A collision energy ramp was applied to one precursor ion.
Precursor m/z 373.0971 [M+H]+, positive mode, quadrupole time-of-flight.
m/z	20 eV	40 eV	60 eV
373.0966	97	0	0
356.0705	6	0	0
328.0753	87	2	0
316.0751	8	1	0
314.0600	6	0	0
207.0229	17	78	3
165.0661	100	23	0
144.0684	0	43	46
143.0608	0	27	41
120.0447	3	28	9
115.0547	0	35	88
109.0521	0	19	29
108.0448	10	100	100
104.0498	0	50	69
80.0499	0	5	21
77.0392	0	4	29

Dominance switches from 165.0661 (C8H9N2O2+) to 108.0448 (C6H6NO+) across the collision energy range.
{"formula": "C17H16N4O4S", "smiles": "NC(=O)COc1ccc(NS(=O)(=O)c2cnn(-c3ccccc3)c2)cc1"}
